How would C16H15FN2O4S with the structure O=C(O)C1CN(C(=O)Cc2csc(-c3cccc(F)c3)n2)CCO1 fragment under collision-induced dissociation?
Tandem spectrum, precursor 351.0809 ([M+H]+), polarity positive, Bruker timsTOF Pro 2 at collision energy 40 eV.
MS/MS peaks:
192.0284=1.00 "C10H7FNS+"
86.0603=0.19 "C4H8NO+"
132.0662=0.09 "C5H10NO3+"
70.9953=0.08
220.0230=0.06 "C11H7FNOS+"
194.0239=0.05
